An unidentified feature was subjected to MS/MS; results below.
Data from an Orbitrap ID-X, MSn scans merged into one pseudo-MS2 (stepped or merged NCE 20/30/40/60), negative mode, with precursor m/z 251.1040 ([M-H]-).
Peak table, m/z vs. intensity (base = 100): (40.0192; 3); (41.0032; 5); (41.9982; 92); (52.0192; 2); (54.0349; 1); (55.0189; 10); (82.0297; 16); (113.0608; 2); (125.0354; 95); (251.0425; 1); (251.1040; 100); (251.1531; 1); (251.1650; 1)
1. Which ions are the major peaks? 125.0354 C5H5N2O2-, 82.0297 C4H4NO-, 55.0189 C3H3O-, 41.9982 CNO-, 41.0032 C2HO-
2. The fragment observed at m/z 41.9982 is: CNO-
3. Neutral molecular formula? C12H16N2O4
4. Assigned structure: Cc1ncoc1C(=O)NCC(CC1CC1)C(=O)O
